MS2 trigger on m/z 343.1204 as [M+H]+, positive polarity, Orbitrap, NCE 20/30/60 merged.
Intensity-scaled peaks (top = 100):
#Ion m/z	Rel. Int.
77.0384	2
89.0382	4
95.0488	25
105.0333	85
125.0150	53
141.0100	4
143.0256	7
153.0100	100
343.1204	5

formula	C19H19ClN2O2
smiles	c1(C(=O)N2CCN(C(=O)c3cc(Cl)ccc3C)CC2)ccccc1
